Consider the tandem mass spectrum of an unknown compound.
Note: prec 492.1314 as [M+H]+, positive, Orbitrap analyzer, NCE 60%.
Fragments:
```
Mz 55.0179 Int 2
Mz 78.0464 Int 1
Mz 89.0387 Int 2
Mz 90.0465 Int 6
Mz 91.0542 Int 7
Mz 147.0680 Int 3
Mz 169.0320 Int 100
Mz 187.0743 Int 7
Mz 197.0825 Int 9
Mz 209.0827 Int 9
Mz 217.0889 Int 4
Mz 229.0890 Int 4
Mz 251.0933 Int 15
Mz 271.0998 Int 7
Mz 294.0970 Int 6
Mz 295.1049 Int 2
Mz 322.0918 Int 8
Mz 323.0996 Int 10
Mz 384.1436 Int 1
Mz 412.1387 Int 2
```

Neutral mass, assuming [M+H]+: 492.1314 - 1.0073 = 491.1241 Da.
Mass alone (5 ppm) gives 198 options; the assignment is C22H20F3N5O3S, error +0.5 ppm, RDBE 14.
Subformula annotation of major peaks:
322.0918 C14H11F3N5O+, loss of C8H10O2S
209.0827 C12H9N4+, loss of C10H12F3NO3S
169.0320 C6H3F2N4+, loss of C16H18FNO3S
91.0542 C7H7+, loss of C15H14F3N5O3S; benzyl/tropylium
Our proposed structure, CS(=O)(=O)c1cccc(CNc2nc(Nc3ccc4c(c3)CCC(=O)N4)ncc2C(F)(F)F)c1, matches the formula C22H20F3N5O3S.
Compound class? Quinolones and derivatives
